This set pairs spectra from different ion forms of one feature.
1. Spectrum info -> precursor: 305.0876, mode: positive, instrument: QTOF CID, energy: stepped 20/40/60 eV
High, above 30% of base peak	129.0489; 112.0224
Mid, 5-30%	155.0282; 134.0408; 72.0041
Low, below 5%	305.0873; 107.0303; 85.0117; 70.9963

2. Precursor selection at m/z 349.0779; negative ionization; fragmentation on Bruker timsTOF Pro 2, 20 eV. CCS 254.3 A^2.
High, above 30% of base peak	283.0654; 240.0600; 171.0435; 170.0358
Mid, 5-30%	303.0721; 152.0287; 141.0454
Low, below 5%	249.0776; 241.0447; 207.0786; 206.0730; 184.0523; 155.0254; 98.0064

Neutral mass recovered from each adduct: 304.0803 from 305.0876 as [M+H]+; 304.0797 from 349.0779 as [M+HCOO]-.
Which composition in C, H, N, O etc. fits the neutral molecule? C14H13FN4OS
What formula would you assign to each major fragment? from the [M+H]+ precursor, 155.0282 C6H7N2OS+; 134.0408 C8H5FN+
Tentative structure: Cc1csc(CNC(=O)NCc2ccc(C#N)cc2F)n1
